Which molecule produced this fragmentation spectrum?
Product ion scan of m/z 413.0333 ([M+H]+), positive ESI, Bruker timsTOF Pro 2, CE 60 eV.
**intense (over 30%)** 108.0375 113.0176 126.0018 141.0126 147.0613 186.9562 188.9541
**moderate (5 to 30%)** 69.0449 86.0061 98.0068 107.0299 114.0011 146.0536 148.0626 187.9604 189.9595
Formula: C17H18BrFN2O2S
Smiles: C(OC)c1ncsc1C(=O)NC(CC1CC1)c1cc(F)cc(Br)c1
